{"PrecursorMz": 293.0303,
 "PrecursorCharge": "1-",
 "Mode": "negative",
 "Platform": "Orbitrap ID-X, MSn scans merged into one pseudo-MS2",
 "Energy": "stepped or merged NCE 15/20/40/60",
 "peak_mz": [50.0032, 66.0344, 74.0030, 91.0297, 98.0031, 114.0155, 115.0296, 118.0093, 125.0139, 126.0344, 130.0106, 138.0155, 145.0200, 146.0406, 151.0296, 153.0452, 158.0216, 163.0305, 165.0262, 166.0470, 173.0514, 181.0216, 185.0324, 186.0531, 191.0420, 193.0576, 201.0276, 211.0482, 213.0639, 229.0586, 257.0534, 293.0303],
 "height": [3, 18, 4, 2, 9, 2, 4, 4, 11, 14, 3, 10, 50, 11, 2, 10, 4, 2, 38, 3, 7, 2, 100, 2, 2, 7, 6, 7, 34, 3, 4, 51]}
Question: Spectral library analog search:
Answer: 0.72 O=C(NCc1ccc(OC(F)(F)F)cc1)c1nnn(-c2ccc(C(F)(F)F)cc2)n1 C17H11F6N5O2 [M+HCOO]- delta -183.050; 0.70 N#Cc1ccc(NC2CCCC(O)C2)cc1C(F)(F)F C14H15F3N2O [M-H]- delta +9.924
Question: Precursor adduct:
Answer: [M-H]-
Question: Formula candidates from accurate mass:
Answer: C11H12F2O5S (+0.8 ppm), C16H13Cl2F (-0.9 ppm), C8H17Cl2FN2O2S (+1.3 ppm), C11H10ClF3N2O2 (-2.4 ppm), C14H6N4O4 (-4.5 ppm); 30 CHNOPSFCl formulas within 5 ppm
Question: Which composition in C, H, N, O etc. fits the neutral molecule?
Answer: C11H10ClF3N2O2
Question: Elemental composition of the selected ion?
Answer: C11H9ClF3N2O2-
Question: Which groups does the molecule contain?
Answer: carboxylic acid; pyridine; pyrrolidine; trifluoromethyl; aryl chloride
Question: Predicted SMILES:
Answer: O=C(O)C1CCCN1c1ncc(C(F)(F)F)cc1Cl
